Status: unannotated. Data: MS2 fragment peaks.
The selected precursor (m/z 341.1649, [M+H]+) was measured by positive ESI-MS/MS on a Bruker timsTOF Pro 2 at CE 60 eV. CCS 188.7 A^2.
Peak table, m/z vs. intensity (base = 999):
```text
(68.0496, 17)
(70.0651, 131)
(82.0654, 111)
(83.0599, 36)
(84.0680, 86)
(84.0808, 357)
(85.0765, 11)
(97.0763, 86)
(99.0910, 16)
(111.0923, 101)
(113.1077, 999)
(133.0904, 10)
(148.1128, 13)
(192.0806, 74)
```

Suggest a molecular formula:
C15H24N4O3S
SMILES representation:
O=C(Nc1ccc(C)c(C)c1)C(C)N1CCN(S(N)(=O)=O)CC1
